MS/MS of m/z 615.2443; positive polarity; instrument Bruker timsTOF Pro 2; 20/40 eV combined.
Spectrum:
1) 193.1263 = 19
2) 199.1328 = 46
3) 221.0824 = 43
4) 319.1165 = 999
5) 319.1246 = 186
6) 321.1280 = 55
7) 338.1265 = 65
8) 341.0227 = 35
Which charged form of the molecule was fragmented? [2M+Na]+. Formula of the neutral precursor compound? C16H16N4O2. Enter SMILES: Cc1ncccc1C(=O)Nc1ccc2oc(N(C)C)nc2c1.
